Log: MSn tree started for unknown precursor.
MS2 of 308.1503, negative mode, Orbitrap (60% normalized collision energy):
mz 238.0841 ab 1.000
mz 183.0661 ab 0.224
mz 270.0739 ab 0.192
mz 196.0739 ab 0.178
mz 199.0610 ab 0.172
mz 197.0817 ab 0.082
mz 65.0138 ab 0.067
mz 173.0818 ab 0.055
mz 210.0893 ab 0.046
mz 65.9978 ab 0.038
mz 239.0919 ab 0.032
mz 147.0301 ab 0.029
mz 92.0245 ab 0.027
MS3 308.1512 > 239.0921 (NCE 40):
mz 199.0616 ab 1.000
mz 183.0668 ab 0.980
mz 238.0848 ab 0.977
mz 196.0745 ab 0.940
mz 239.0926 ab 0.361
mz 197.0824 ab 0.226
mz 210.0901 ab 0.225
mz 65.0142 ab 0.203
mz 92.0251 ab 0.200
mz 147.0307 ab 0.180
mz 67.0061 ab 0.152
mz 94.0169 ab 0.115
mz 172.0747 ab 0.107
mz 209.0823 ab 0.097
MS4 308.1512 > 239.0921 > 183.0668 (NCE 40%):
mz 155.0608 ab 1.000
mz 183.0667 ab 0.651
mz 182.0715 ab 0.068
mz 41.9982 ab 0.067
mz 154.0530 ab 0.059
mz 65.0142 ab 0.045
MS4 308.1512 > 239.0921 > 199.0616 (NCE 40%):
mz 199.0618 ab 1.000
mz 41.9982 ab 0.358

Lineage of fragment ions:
C17H18N5O- -(C4H7N)-> C13H11N4O- -(C3H4O)-> C10H7N4-
C17H18N5O- -(C4H7N)-> C13H11N4O- -(C3H4)-> C10H7N4O-
Adduct: [M-H]-
Formula: C17H19N5O
Name: 2-(3-METHYLPHENYL)-5-[(PYRROLIDIN-1-YL)METHYL]-4H,7H-[1,2,4]TRIAZOLO[1,5-A]PYRIMIDIN-7-ONE
Smiles: Cc1cccc(-c2nc3nc(CN4CCCC4)cc(=O)n3[nH]2)c1
